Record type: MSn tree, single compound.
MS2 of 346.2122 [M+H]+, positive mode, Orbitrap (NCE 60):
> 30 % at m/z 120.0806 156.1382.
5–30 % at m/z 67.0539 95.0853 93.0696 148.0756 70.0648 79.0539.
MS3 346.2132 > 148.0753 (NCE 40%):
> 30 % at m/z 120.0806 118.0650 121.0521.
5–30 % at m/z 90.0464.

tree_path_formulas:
C19H28N3O3+ -(C10H18N2O2)-> C9H10NO+
FORMULA	C19H27N3O3
SMILES	CNC(=O)c1ccc(CNC(=O)N2CCC(C3CCOCC3)C2)cc1
